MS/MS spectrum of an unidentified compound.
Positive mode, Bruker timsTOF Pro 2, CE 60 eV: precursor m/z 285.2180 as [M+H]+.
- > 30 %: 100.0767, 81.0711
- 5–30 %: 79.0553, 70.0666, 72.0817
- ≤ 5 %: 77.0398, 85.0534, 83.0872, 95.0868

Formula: C15H28N2O3
Name: N-(2-cyclohexyl-1-hydroxypropan-2-yl)-4-methylmorpholine-2-carboxamide
Smiles: CN1CCOC(C(=O)NC(C)(CO)C2CCCCC2)C1
